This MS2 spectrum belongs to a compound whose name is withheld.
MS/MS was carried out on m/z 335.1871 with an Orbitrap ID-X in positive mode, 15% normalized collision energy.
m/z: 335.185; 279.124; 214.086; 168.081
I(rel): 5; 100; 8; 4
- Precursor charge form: [M+H]+
- Molecular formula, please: C20H22N4O
- Which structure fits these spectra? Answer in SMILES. C(C)(C)(C)n1nccc1NC(=O)c1nc2ccccc2cc1C1CC1
